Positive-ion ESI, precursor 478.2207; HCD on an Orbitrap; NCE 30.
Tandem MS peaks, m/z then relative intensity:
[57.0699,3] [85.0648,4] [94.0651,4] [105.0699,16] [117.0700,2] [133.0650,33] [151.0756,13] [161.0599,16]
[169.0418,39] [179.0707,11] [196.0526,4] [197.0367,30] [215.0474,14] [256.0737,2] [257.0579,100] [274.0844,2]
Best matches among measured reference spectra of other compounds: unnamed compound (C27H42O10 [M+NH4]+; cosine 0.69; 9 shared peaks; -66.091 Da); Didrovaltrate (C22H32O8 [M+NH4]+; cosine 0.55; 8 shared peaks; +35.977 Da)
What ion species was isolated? [M+NH4]+
What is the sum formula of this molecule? C22H33ClO8
Which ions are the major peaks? 257.0579 C12H14ClO4+, 197.0367 C10H10ClO2+, 169.0418 C9H10ClO+, 161.0599 C10H9O2+, 133.0650 C9H9O+
What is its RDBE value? 6
In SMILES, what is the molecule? C1(COC(=O)CC(C)C)=COC(OC(=O)CC(C)C)C2C1CC(OC(C)=O)C2(O)CCl
Title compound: Chlorovaltrate K
